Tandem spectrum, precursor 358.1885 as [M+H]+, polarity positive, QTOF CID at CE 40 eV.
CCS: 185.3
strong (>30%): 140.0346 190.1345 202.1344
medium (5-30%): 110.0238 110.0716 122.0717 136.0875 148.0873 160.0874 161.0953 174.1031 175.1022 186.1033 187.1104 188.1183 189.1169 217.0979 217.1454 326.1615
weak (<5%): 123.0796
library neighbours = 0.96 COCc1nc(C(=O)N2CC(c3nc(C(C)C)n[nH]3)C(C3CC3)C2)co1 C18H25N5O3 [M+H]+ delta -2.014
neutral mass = 357.1801
candidate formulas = C18H23N5O3 (+3.2 ppm), C16H20FN9 (-3.8 ppm), C15H24F5N3O (-7.6 ppm), C11H28FN7OS2 (+8.8 ppm); 44 CHNOPSFCl formulas within 10 ppm
formula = C18H23N5O3
precursor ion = C18H24N5O3+
fragments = 202.1344 C12H16N3+; 190.1345 C11H16N3+; 140.0346 C6H6NO3+; 136.0875 C7H10N3+; 110.0716 C5H8N3+
groups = amide, methoxy, pyrrolidine
smiles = COCc1nc(C(=O)N2CC(c3nc(C4CC4)n[nH]3)C(C3CC3)C2)co1
